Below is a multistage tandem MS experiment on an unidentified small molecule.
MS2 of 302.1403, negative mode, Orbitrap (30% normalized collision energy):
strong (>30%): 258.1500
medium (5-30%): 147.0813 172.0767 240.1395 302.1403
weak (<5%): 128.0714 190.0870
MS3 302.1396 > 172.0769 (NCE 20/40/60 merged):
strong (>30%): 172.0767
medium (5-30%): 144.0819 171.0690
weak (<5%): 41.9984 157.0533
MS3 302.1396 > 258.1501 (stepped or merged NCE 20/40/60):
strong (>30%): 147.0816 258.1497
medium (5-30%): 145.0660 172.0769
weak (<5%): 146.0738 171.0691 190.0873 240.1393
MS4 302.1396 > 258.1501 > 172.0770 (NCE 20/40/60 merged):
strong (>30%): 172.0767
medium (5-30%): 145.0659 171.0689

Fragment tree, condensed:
C17H20NO4- -(C6H10O3)-> C11H10NO-
C17H20NO4- -(CO2)-> C16H20NO2- -(C5H10O)-> C11H10NO-
Identify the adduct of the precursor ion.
[M-H]-
Based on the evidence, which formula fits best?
C17H21NO4
Give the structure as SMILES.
c12cc(C)c(C)cc1OC(C(=O)N1CCCC(C(=O)O)C1)C2
